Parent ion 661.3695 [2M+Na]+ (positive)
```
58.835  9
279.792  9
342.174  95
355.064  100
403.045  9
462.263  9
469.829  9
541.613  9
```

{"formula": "C17H25N3O3", "precursor_ion": "C34H50N6NaO6+", "instrument": "Bruker timsTOF Pro 2", "collision_energy": "60 eV", "ccs": "238.1"}
